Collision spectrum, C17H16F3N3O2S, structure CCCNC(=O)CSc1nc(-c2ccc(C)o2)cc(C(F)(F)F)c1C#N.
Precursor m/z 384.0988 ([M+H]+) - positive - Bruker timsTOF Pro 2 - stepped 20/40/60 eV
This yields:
BEGIN PEAKS
202.9888 | 2% = C7H2F3N2S+,
203.0421 | 2%,
223.0483 | 5% = C11H6F3N2+,
236.0560 | 4%,
249.0297 | 5% = C12H7F2N2S+,
251.0433 | 3% = C12H6F3N2O+,
253.0049 | 2% = C11H4F3N2S+,
253.0590 | 4% = C12H8F3N2O+,
254.0123 | 3% = C11H5F3N2S+,
263.0433 | 3%,
269.0358 | 9% = C12H8F3N2S+,
270.0292 | 2%,
297.0314 | 100% = C13H8F3N2OS+,
325.0259 | 65% = C14H8F3N2O2S+,
384.0993 | 16% = C17H17F3N3O2S+
END PEAKS
